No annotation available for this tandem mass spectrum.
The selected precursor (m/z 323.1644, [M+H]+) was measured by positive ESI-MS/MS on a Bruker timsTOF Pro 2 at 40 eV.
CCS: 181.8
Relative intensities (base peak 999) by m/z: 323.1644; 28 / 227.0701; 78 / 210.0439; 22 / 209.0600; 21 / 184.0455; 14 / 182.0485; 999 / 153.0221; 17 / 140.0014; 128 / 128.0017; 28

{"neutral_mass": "322.1560", "precursor_ion": "C16H24ClN4O+", "fragments": "227.0701 C9H12ClN4O+; 182.0485 C8H9ClN3+; 140.0014 C5H3ClN3+", "formula": "C16H23ClN4O", "rdbe": "7", "groups": "amide; aniline nitrogen; pyrrolidine; pyrimidine; aryl chloride", "smiles": "CC1(C)CC(CNC(=O)c2nc(N3CCCC3)ncc2Cl)C1"}
